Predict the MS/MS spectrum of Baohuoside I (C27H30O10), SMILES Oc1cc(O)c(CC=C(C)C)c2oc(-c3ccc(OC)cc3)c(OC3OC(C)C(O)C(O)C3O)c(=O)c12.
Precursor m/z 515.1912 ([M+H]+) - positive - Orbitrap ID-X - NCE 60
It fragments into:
313.071 / 100 <C17H13O6+> | 243.065 / 5 <C14H11O4+> | 187.075 / 3 | 135.044 / 6 | 85.028 / 33 <C4H5O2+> | 71.049 / 41 <C4H7O+>
57.033 / 9 <C3H5O+>
